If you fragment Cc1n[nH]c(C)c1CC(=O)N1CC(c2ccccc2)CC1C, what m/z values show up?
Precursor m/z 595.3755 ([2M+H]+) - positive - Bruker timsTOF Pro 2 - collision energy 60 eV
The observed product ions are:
over 30%: 109.0770 [C6H9N2+] 162.1284 [C11H16N+] 298.1905
5 to 30%: 137.0727 [C7H9N2O+] 145.1024 [C11H13+]
up to 5%: 120.0822 [C8H10N+]
CCS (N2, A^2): 268.9
